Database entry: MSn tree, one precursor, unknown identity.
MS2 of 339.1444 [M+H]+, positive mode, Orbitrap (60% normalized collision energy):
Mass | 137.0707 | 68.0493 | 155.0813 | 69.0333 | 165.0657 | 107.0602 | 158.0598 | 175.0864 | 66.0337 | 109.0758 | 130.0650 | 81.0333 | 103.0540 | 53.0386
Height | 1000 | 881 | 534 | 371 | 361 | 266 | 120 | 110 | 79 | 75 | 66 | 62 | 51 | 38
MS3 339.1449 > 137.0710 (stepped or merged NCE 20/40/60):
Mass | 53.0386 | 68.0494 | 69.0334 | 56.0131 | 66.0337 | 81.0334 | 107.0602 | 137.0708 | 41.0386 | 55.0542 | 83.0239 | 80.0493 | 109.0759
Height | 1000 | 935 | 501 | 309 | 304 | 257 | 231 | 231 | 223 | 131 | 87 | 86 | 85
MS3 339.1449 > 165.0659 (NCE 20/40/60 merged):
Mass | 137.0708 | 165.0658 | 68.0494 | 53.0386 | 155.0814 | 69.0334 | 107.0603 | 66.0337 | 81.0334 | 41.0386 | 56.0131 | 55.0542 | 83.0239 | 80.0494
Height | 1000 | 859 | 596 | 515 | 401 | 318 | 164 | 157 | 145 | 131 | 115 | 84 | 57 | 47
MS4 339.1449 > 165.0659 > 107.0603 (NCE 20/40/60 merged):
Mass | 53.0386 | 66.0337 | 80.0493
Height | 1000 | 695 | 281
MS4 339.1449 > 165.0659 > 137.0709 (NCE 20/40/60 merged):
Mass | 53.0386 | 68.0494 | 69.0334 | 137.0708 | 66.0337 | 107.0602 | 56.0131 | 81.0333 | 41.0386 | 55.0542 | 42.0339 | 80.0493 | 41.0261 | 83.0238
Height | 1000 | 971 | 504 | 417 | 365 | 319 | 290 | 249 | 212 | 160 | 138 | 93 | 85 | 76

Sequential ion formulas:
C18H19N4O3+ -(C11H10N2O2)-> C7H9N2O+
C18H19N4O3+ -(C10H10N2O)-> C8H9N2O2+ -(C2H2O2)-> C6H7N2+
C18H19N4O3+ -(C10H10N2O)-> C8H9N2O2+ -(CO)-> C7H9N2O+
FORMULA	C18H18N4O3
SMILES	Cc1ncn(CC(=O)NCc2cncc(-c3ccco3)c2)c(=O)c1C
